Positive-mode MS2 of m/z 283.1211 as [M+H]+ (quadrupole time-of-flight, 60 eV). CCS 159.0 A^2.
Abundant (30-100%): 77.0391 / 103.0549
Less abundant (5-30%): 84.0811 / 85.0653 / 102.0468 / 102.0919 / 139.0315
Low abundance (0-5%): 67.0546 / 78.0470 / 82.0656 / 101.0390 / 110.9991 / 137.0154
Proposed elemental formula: C14H19ClN2O2
Proposed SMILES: O=C(NCCc1cccc(Cl)c1)NC1CCCOC1
